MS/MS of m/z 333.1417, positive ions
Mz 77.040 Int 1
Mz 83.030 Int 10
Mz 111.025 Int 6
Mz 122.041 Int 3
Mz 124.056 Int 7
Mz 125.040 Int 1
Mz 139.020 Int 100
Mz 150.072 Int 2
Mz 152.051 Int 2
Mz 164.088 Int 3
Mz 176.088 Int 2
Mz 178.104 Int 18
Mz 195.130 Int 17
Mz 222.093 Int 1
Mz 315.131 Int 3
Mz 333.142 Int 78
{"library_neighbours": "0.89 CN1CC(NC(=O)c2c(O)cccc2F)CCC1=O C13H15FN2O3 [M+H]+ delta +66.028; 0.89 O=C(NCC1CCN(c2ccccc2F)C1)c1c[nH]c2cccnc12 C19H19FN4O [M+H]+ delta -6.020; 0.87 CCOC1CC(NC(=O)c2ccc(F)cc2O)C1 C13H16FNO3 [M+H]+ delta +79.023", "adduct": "[M+H]+", "formula": "C18H18F2N2O2", "precursor_ion": "C18H19F2N2O2+", "fragments": "139.020 C7H4FO2+", "groups": "amide; phenol; aniline nitrogen; benzene ring; pyrrolidine; aryl fluoride", "smiles": "c1cc(C(=O)NCC2CCN(c3ccccc3F)C2)c(F)cc1O", "instrument": "Bruker timsTOF Pro 2", "collision_energy": "20/40/60 eV combined", "ccs": "174.2"}
